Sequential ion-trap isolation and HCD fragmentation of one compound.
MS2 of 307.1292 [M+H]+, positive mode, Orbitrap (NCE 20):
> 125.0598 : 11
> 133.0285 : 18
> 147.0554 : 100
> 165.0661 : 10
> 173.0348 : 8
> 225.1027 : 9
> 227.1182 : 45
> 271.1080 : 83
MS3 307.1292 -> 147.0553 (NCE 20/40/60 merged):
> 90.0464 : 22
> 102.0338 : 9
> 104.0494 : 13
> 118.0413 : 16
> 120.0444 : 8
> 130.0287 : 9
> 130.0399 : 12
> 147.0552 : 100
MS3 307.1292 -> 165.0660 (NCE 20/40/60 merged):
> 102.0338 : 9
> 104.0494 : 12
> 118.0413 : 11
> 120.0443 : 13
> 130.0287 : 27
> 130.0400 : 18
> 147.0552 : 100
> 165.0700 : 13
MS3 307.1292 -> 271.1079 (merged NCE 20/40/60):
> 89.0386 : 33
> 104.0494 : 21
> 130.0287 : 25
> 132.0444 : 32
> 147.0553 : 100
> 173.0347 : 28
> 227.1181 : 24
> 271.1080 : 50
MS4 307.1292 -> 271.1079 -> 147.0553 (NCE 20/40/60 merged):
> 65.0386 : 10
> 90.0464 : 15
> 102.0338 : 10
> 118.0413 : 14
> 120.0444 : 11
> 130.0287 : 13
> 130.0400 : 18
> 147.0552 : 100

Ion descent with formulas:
C15H19N2O5+ -(C7H12O4)-> C8H7N2O+
C15H19N2O5+ -(C7H10O3)-> C8H9N2O2+
C15H19N2O5+ -(H4O2)-> C15H15N2O3+ -(C7H8O2)-> C8H7N2O+
1. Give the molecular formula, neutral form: C15H18N2O5
2. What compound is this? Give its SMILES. C(=O)(O)c1ccccc1C=NNC(=O)CCCCCC(=O)O
3. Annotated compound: IDE1
